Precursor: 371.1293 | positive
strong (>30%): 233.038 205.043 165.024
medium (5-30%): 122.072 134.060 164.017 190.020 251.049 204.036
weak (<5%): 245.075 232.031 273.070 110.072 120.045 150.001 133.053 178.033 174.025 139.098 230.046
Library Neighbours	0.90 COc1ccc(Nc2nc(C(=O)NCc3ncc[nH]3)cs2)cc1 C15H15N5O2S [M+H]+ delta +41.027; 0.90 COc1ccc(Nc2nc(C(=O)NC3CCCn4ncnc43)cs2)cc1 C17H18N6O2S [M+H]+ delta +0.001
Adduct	[M+H]+
Formula	C17H18N6O2S
Precursor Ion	C17H19N6O2S+
Fragments	233.038 C11H9N2O2S+, 205.043 C10H9N2OS+, 122.072 C6H8N3+
Groups	amide; methoxy; aniline nitrogen; benzene ring; thiazole
Smiles	COc1ccc(Nc2nc(C(=O)NCc3nncn3C3CC3)cs2)cc1
Instrument	Bruker timsTOF Pro 2
Collision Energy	40 eV
Ccs	196.9
